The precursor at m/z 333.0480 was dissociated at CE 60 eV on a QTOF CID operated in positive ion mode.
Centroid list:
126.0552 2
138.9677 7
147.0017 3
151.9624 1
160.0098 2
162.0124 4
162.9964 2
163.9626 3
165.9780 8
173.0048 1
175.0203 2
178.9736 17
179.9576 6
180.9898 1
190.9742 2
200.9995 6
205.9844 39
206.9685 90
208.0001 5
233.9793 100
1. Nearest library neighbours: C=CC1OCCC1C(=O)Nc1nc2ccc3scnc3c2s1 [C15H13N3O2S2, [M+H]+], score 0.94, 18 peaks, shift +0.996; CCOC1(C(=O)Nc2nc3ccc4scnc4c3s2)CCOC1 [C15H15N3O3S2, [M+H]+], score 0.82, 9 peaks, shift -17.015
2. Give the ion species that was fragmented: [M+H]+
3. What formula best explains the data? C14H12N4O2S2
4. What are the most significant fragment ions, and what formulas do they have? 233.9793 C9H4N3OS2+; 208.0001 C8H6N3S2+; 205.9844 C8H4N3S2+
5. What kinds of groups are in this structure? amide; benzene ring; thiazole
6. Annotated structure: CNC(=O)C1(C(=O)Nc2nc3ccc4scnc4c3s2)CC1
